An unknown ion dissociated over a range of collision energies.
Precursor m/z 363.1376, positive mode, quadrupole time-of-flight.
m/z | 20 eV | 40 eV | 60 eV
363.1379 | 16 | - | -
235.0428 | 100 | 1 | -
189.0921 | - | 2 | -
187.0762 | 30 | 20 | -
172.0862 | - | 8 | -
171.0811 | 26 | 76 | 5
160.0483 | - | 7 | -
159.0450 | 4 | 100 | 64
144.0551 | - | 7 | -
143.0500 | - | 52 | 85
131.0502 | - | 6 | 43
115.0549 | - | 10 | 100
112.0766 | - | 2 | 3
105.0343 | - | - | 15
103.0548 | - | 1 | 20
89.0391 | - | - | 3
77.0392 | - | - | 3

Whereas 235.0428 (C12H11O3S+) is the most intense fragment under gentle conditions, 115.0549 (C9H7+) prevails under harsh ones.
Selected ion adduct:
[M+H]+
Q: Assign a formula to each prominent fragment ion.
235.0428 C12H11O3S+, 171.0811 C12H11O+, 143.0500 C10H7O+, 115.0549 C9H7+
What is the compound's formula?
C18H22N2O4S
Translate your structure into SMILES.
CCOc1ccc(S(=O)(=O)NC2CCN(C)C(=O)C2)c2ccccc12
